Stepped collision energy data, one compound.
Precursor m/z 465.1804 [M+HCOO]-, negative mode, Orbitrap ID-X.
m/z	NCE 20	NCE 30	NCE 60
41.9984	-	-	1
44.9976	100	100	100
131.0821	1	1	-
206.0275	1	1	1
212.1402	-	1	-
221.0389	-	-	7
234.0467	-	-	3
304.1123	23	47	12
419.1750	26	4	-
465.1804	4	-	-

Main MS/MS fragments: 419.1750 C20H27N4O4S-; 304.1123 C15H18N3O2S-
What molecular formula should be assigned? C20H28N4O4S
What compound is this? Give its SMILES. COCCCNC(=O)NC1CCN(C2=NS(=O)(=O)C(c3ccccc3)=C2C)CC1
Library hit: 1-(3-METHOXYPROPYL)-3-[1-(4-METHYL-1,1-DIOXIDO-5-PHENYL-3-ISOTHIAZOLYL)-4-PIPERIDINYL]UREA
